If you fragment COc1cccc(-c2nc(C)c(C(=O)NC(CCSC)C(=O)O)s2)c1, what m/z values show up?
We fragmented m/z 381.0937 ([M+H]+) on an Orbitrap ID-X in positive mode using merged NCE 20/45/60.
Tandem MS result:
BEGIN PEAKS
[70.9949,17] <C3H3S+>,
[134.0601,19],
[151.0212,58],
[204.0477,26] <C11H10NOS+>,
[206.0632,7] <C11H12NOS+>,
[232.0425,100] <C12H10NO2S+>,
[287.0847,41] <C15H15N2O2S+>,
[381.0935,64] <C17H21N2O4S2+>
END PEAKS
